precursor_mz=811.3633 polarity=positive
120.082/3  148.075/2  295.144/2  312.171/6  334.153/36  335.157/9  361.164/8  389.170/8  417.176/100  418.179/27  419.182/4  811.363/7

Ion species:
[2M+Na]+
Formula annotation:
C19H22N8O2
Assigned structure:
NC(=O)CCN(C(=O)C1CCN(c2ccc3nnnn3n2)CC1)c1ccccc1
Instrument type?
Bruker timsTOF Pro 2
Which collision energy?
stepped 20/40/60 eV
Collision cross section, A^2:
267.9
